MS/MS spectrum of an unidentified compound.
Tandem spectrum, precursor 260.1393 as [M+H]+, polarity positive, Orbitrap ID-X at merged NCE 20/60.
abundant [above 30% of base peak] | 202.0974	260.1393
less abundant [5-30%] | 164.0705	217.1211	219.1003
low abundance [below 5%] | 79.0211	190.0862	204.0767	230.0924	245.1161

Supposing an [M+H]+ ion, M works out to 260.1393 - 1.0073 = 259.1320 Da.
Searched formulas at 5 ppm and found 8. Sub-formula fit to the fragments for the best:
C14H17N3O2 -0.2 ppm, 98%
C6H19ClFN7O -1.3 ppm, 63%
C9H18ClN7 +3.1 ppm, 5%
C9H17F4N3O +4.8 ppm, 62%
Formula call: C14H17N3O2 | -0.2 ppm | RDBE 8
Fragment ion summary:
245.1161 C13H15N3O2+, loss of a methyl radical (CH3)
219.1003 C11H13N3O2+, loss of C3H5
202.0974 C11H12N3O+, loss of C3H6O
Our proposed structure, COc1cc(OC)cc(-c2nnc3n2CCCC3)c1, matches the formula C14H17N3O2.
